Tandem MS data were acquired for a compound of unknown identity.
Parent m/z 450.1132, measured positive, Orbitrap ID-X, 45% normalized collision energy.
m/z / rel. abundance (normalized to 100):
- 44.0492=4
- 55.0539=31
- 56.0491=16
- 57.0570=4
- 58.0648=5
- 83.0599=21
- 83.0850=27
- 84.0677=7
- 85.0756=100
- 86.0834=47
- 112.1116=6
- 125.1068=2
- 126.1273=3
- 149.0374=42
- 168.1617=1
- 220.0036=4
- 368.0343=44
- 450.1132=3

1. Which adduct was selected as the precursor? [M+H]+
2. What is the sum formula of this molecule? C18H22F3N3O3S2
3. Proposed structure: O=S(=O)(c1cc(-c2cc(C(F)(F)F)on2)cs1)N1CCN(C2CCCCC2)CC1
4. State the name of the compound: 1-CYCLOHEXYL-4-({4-[5-(TRIFLUOROMETHYL)-1,2-OXAZOL-3-YL]THIOPHEN-2-YL}SULFONYL)PIPERAZINE
